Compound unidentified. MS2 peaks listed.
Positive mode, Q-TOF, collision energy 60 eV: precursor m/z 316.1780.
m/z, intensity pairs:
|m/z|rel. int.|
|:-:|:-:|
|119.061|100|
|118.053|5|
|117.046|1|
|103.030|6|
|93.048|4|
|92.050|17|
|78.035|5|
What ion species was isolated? [M+H]+
Neutral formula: C16H21N5O2
Canonical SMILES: Cc1noc(C2CC(O)C(CNCc3cc(C#N)n(C)c3)C2)n1
